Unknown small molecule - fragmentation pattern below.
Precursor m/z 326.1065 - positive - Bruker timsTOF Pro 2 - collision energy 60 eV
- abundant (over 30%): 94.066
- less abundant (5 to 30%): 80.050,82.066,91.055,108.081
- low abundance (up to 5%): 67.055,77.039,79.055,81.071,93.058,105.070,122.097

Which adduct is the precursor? [M+H]+. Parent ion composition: C15H20NO5S+. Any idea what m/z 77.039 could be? C6H5+. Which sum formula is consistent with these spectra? C15H19NO5S. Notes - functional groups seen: ester, methoxy, sulfonamide, furan. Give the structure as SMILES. C1CC2CC1C1C(NS(=O)(=O)c3cc(C(=O)OC)oc3C)C21.
